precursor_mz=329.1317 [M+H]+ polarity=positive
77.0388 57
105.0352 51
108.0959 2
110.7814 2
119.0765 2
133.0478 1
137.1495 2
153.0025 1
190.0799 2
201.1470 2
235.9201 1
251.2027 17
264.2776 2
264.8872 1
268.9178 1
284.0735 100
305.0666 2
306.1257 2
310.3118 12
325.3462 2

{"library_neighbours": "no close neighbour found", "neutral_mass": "328.1245", "candidate_formulas": "C18H20N2O2S (-0.4 ppm), C12H19F3N2O5 (-0.6 ppm), C10H24N4O4S2 (+1.6 ppm), C21H16N2O2 (+9.9 ppm); 60 CHNOPSFCl formulas within 10 ppm", "formula": "C18H20N2O2S", "precursor_ion": "C18H21N2O2S+", "diagnostic_ions": "105.0352 = benzoyl, 77.0388 = phenyl", "rdbe": "10", "smiles": "CCNC(=O)c1c(NC(=O)c2ccccc2)sc2c1CCCC2", "instrument": "Bruker timsTOF Pro 2", "collision_energy": "20/40/60 eV combined", "ccs": "249.5"}
